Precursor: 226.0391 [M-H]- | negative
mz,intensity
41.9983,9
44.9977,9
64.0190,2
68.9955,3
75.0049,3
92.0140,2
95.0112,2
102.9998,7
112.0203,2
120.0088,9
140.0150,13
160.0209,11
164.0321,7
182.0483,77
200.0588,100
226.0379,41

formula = C9H10ClN3O2
fragments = 182.0483 C8H9ClN3-; 44.9977 CHO2-
groups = carboxylic acid, pyrrolidine, pyrimidine, aryl chloride
smiles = O=C(O)c1nc(N2CCCC2)ncc1Cl
instrument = Orbitrap ID-X, MSn scans merged into one pseudo-MS2
collision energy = stepped or merged NCE 15/20/40/60
